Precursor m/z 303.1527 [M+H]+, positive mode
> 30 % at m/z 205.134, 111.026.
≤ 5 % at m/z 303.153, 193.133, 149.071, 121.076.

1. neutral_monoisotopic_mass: 302.1453
2. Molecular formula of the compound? C17H22N2OS
3. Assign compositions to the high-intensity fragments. 205.134 C12H17N2O+, 193.133 C11H17N2O+, 111.026 C6H7S+
4. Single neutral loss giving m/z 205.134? C5H6S
5. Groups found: amide, aniline nitrogen, benzene ring, thiophene
6. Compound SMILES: Cc1ccc(CNc2cccc(NC(=O)CC(C)C)c2)s1
7. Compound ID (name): 3-methyl-N-(3-{[(5-methyl-2-thienyl)methyl]amino}phenyl)butanamide
8. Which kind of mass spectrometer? Orbitrap ID-X
9. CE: 15% (normalized)
